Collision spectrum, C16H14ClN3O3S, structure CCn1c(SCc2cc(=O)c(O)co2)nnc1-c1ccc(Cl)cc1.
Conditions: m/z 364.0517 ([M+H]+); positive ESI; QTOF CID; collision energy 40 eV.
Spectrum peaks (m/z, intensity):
97.029	29	C5H5O2+
113.025	4	C5H5O3+
125.024	35	C6H5O3+
138.012	16	C5H4N3S+
153.023	2
154.030	4
156.996	25	C6H5O3S+
166.042	4
180.033	11	C8H7ClN3+
208.064	11	C10H11ClN3+
210.997	24
212.005	42	C8H7ClN3S+
238.020	100	C10H9ClN3S+
240.036	57	C10H11ClN3S+
277.044	3
CCS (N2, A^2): 181.3
